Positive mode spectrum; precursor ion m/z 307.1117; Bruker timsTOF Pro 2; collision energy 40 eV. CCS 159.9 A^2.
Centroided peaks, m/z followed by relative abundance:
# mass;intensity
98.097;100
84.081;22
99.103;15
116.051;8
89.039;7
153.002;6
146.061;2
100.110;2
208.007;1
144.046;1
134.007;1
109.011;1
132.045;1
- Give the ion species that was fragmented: [M+H]+
- Based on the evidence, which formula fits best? C15H18N2O3S
- Inferred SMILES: CC1CCN(S(=O)(=O)c2ccccc2-c2ccno2)CC1
